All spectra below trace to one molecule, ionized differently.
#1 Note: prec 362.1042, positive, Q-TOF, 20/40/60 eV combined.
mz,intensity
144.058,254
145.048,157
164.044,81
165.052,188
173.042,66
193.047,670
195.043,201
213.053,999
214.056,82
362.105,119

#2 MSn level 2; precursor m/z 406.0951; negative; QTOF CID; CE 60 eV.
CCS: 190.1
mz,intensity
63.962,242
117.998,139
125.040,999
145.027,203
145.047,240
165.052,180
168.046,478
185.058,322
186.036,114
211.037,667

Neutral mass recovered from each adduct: 361.0969 from 362.1042 as [M+H]+; 361.0969 from 406.0951 as [M+HCOO]-.
FORMULA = C16H18F3NO3S
FRAGMENTS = from the [M+H]+ precursor, 213.053 C11H8F3O+; 195.043 C11H6F3+
SMILES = FC(F)(F)c1ccccc1C1CC1C(=O)NC1CCS(=O)(=O)CC1
NAME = N-(1,1-dioxo-1lambda6-thian-4-yl)-2-[2-(trifluoromethyl)phenyl]cyclopropane-1-carboxamide
